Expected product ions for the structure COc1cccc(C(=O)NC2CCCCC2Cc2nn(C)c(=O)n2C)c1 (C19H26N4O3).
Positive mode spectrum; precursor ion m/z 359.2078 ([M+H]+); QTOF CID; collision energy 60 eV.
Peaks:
peak 77.039 / 75 C6H5+
peak 79.055 / 10 C6H7+
peak 81.070 / 10 C6H9+
peak 92.026 / 44 C4H2N3+
peak 107.050 / 100 C7H7O+
peak 109.066 / 6 C7H9O+
peak 126.067 / 59 C5H8N3O+
peak 135.046 / 62 C8H7O2+
